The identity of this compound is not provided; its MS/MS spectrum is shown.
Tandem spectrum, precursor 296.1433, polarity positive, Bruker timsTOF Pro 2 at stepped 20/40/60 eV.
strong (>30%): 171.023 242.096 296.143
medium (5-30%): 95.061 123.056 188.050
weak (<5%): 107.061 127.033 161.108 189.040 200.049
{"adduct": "[M+H]+", "formula": "C14H21N3O2S", "smiles": "O=S(=O)(c1cnc2n1CCC2)N(C1CCC1)C1CCC1"}
